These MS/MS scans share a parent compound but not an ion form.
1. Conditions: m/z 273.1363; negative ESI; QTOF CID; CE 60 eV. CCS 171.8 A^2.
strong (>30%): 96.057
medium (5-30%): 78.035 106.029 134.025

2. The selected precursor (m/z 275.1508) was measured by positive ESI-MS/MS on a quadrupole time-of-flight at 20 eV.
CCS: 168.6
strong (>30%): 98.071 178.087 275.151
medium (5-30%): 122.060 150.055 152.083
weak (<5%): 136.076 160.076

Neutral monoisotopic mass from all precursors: 274.1436 from 273.1363 as [M-H]-, 274.1435 from 275.1508 as [M+H]+.
- Formula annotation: C14H18N4O2
- For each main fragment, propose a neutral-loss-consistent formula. from the [M-H]- precursor, 134.025 C7H4NO2-, 106.029 C6H4NO-, 96.057 C4H6N3-, 78.035 C5H4N-
- Annotation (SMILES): c1(C)nc(C)nn1CCC(=O)Nc1ccc(OC)cc1
